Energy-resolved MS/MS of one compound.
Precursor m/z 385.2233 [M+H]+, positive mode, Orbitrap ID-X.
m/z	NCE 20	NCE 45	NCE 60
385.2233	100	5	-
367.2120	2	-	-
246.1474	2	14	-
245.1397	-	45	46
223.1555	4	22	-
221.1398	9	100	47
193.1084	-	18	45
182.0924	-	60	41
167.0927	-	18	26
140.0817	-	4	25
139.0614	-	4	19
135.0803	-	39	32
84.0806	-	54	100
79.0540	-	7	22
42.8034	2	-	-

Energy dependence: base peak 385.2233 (C21H29N4O3+) at low CE -> 84.0806 (C5H10N+) at high CE.
{"fragments": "245.1397 C13H17N4O+; 223.1555 C11H19N4O+; 221.1398 C11H17N4O+; 193.1084 C9H13N4O+; 182.0924 C8H12N3O2+; 167.0927 C7H11N4O+; 140.0817 C6H10N3O+; 135.0803 C9H11O+", "formula": "C21H28N4O3", "smiles": "CCc1ccc(OCC(=O)Nc2cnn(CC)c(=O)c2N2CCCCC2)cc1", "name": "N-[1-ETHYL-6-OXO-5-(PIPERIDIN-1-YL)-1,6-DIHYDROPYRIDAZIN-4-YL]-2-(4-ETHYLPHENOXY)ACETAMIDE"}
